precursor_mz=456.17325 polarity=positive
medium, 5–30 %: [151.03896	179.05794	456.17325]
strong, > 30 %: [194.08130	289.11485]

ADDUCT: [M]+
FORMULA: C28H27NO3P+
FRAGMENTS: 289.11485 C20H18P+, 194.08130 C10H12NO3+, 151.03896 C8H7O3+
SMILES: COc1cc(C(=O)NCC[P+](c2ccccc2)(c2ccccc2)c2ccccc2)ccc1O
INSTRUMENT: Orbitrap ID-X
COLLISION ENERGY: merged NCE 20/45/60
